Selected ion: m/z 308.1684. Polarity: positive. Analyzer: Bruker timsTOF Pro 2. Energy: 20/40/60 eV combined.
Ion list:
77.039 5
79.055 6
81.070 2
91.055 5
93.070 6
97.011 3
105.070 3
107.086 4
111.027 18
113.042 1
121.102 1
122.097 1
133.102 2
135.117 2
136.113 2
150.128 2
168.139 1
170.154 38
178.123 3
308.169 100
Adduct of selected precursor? [M+H]+. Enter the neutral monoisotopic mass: 307.1606. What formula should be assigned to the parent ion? C17H26NO2S+. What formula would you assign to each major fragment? 170.154 C10H20NO+, 111.027 C6H7S+, 93.070 C7H9+. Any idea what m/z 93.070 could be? C7H9+. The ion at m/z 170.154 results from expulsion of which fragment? C7H6OS. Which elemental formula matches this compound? C17H25NO2S. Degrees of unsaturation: 6. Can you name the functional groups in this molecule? amide, alcohol, piperidine, thiophene. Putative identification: 1-{9-hydroxy-3-azaspiro[5.5]undecan-3-yl}-2-(2-methylthiophen-3-yl)ethan-1-one. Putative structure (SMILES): C1CC(O)CCC12CCN(C(=O)Cc1ccsc1C)CC2.
